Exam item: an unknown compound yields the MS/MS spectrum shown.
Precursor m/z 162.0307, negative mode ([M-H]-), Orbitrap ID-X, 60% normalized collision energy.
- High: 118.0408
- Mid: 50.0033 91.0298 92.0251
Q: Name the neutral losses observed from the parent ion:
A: CO2 (carbon dioxide) to 118.0408
Q: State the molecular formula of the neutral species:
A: C7H5N3O2
Q: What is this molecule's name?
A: 7H-PYRROLO[2,3-D]PYRIMIDINE-4-CARBOXYLIC ACID
Q: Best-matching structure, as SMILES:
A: O=C(O)c1ncnc2[nH]ccc12
